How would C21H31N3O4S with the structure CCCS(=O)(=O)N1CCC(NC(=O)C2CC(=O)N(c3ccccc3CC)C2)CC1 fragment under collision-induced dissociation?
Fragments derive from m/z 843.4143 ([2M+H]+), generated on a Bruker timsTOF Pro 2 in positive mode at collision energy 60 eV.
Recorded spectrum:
{"m_z": [134.097, 289.121, 190.090], "i": [1.00, 0.31, 0.08], "label": ["C9H12N+", "C12H21N2O4S+", "C8H16NO2S+"]}
CCS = 286.4
